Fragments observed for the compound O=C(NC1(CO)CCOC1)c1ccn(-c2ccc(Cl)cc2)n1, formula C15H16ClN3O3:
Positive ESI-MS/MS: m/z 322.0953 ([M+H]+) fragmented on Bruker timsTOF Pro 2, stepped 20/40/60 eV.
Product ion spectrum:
100.0767 (3, C5H10NO+), 101.0609 (5, C5H9O2+), 114.0339 (3), 115.0421 (6), 141.0452 (6, C9H5N2+), 142.0531 (29, C9H6N2+), 150.0117 (3), 204.0328 (8, C10H7ClN3+), 205.0171 (100, C10H6ClN2O+), 222.0411 (2), 304.0842 (10, C15H15ClN3O2+), 322.0960 (77, C15H17ClN3O3+)
Ion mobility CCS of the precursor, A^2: 174.6
